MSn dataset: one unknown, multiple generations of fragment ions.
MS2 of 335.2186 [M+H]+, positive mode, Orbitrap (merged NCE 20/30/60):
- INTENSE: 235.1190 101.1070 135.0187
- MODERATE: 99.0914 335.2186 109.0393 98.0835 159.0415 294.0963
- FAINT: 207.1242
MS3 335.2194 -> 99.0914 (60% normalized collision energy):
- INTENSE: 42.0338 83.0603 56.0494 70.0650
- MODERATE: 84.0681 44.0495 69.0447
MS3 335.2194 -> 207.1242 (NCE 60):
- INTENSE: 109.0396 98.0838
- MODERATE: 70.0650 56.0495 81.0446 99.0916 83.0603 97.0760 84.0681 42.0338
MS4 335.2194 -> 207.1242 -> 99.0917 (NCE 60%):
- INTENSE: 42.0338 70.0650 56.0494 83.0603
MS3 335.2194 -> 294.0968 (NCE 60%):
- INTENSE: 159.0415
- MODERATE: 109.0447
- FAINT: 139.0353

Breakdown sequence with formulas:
C16H27N6O2+ -(C11H16N4O2)-> C5H11N2+
C16H27N6O2+ -(C6H12N2O)-> C10H15N4O+ -(C5H4N2O)-> C5H11N2+
C16H27N6O2+ -(CH15N)-> C15H12N5O2+
1. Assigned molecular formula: C16H26N6O2
2. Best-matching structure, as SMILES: CN1CCN(C(=O)Cc2[nH]ncc2C(=O)N2CCN(C)CC2)CC1
3. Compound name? 1-(4-methylpiperazin-1-yl)-2-[4-(4-methylpiperazine-1-carbonyl)-1H-pyrazol-5-yl]ethan-1-one
